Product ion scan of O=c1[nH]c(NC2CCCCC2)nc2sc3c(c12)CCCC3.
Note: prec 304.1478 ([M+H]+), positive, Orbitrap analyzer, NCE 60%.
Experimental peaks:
55.0539 (51, C4H7+), 83.0851 (11, C6H11+), 180.0221 (3, C7H6N3OS+), 180.0475 (18), 194.0378 (3, C8H8N3OS+), 204.0586 (6, C10H10N3S+), 205.0428 (54, C10H9N2OS+), 222.0694 (100, C10H12N3OS+)
